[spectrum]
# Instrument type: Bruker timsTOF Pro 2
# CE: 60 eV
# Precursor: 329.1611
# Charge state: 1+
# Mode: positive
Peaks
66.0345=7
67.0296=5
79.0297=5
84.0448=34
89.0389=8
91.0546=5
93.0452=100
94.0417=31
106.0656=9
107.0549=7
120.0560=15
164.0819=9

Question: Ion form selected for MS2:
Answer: [M+H]+
Question: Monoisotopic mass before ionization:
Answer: 328.1535
Question: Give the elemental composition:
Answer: C17H20N4O3
Question: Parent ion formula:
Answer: C17H21N4O3+
Question: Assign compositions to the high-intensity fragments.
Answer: 164.0819 C8H10N3O+; 120.0560 C6H6N3+; 106.0656 C7H8N+; 94.0417 C4H4N3+; 84.0448 C4H6NO+
Question: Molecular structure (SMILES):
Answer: COCc1cccc(NC(=O)c2ccnc(N3CCOCC3)n2)c1
